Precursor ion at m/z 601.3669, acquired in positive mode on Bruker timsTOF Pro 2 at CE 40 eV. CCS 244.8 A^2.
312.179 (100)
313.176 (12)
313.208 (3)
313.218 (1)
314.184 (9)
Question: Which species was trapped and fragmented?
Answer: [2M+Na]+
Question: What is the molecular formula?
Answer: C15H23N5O
Question: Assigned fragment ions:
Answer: 312.179 C15H23N5NaO+
